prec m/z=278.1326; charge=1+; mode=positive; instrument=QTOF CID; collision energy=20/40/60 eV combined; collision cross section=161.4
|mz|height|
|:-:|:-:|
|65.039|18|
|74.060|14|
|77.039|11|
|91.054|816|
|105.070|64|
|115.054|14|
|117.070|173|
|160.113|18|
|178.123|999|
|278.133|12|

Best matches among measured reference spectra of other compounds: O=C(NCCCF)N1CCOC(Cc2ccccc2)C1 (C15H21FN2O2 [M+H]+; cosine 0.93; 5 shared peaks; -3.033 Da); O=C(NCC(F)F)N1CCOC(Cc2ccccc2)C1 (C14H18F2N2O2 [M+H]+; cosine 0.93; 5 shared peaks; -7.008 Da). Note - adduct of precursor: [M+H]+. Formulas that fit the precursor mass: C8H18F3N3O4 (+1.4 ppm), C14H19N3OS (+1.6 ppm), C9H14F3N7 (-3.4 ppm), C7H16FN9S (+7.2 ppm), C16H17F2NO (-9.0 ppm); 20 CHNOPSFCl formulas within 10 ppm. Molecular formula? C14H19N3OS. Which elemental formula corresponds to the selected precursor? C14H20N3OS+. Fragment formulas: 178.123 C11H16NO+, 117.070 C9H9+, 91.054 C7H7+. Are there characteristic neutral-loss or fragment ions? 91.054 = benzyl/tropylium. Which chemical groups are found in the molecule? alcohol, tertiary amine, benzene ring. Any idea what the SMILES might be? Cc1nnc(CN(C)C(CO)Cc2ccccc2)s1.
